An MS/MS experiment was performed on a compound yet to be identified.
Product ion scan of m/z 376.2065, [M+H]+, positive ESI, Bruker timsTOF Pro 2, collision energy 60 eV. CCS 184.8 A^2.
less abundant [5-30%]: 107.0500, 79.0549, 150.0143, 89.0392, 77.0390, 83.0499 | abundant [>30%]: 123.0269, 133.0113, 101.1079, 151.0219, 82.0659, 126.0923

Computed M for [M+H]+: 376.2065 - 1.0073 = 375.1992
Candidates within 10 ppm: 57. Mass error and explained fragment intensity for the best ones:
C17H30FN3O3S +0.1 ppm, 85%
C18H34NO3PS -1.3 ppm, 72%
C20H29N3O2S +3.1 ppm, 100%
C12H25N9O5 +3.6 ppm, 79%
On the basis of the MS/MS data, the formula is C20H29N3O2S (+3.1 ppm; 8 rings and double bonds).
Product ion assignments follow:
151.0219 C8H7OS+, loss of C12H23N3O
133.0113 C8H5S+, loss of C12H25N3O2
126.0923 C7H12NO+, loss of C13H18N2OS
123.0269 C7H7S+, loss of C13H23N3O2
107.0500 C7H7O+, loss of C13H23N3OS
101.1079 C5H13N2+, loss of C15H17NO2S
82.0659 C5H8N+, loss of C15H22N2O2S
Portions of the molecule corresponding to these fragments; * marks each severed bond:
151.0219 *C(=O)C1CC1c1ccsc1
123.0269 *C1CC1c1ccsc1
101.1079 *N1CCN(C)CC1
82.0659 *C1CCN(*)CC1
With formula C20H29N3O2S, the structure that explains the spectrum is CN1CCN(C(=O)CC2CCN(C(=O)C3CC3c3ccsc3)CC2)CC1.
